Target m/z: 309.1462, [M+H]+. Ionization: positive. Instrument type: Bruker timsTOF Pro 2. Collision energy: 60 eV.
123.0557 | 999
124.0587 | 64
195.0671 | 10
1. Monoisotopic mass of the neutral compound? 308.1386
2. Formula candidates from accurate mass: C16H16N6O (+1.2 ppm), C15H26ClFOS (+4.0 ppm), C21H18F2 (+4.1 ppm), C10H21ClN6O3 (+8.3 ppm); 36 CHNOPSFCl formulas within 10 ppm
3. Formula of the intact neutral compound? C16H16N6O
4. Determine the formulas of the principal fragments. 123.0557 C6H7N2O+
5. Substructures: amide, nitrile, benzene ring, imidazole, pyrazole
6. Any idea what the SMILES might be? CCn1c(NC(=O)c2cc(C)n(C)n2)nc2cc(C#N)ccc21
